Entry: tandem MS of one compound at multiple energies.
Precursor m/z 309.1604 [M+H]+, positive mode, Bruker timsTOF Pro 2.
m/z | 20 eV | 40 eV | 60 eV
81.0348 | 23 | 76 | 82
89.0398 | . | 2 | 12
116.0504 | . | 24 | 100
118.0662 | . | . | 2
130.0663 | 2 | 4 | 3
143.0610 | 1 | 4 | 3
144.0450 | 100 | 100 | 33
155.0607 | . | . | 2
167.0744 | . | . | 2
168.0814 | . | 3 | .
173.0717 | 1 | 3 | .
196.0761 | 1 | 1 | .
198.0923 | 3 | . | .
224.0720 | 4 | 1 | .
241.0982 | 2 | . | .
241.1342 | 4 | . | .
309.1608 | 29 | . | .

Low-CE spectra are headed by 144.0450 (C9H6NO+); high-CE spectra are headed by 116.0504 (C8H6N+).
{"fragments": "144.0450 C9H6NO+; 116.0504 C8H6N+; 81.0348 C5H5O+", "formula": "C19H20N2O2", "smiles": "O=C(c1ccc2cc[nH]c2c1)N(Cc1ccco1)C1CCCC1"}
